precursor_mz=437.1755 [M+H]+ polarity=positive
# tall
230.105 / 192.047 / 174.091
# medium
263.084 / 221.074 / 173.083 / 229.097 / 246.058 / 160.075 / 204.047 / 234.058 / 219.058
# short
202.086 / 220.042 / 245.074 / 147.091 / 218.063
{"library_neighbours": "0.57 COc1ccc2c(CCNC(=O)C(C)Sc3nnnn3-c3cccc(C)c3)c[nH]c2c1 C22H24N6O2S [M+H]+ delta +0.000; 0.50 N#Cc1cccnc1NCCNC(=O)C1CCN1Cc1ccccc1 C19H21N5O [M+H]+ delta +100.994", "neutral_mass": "436.1681", "formula": "C22H24N6O2S", "class": "Azoles / Tetrazoles", "smiles": "CCc1ccccc1-n1nnnc1SCC(=O)NCCc1c[nH]c2cc(OC)ccc12", "name": "2-[1-(2-ethylphenyl)tetrazol-5-yl]sulfanyl-N-[2-(6-methoxy-1H-indol-3-yl)ethyl]acetamide", "instrument": "Orbitrap ID-X", "collision_energy": "NCE 20"}
